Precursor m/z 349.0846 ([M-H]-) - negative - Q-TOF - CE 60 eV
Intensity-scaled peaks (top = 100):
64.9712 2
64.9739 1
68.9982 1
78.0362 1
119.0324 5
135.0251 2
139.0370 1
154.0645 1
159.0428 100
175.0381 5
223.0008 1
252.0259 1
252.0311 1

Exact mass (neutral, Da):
350.0912
Formula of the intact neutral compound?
C14H17F3N2O3S
Which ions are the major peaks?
159.0428 C8H6F3-
Annotated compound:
N-cyclopropyl-2-[N-methyl-4-methyl-3-(trifluoromethyl)benzenesulfonamido]acetamide
Putative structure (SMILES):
c1cc(C)c(C(F)(F)F)cc1S(=O)(=O)N(C)CC(=O)NC1CC1
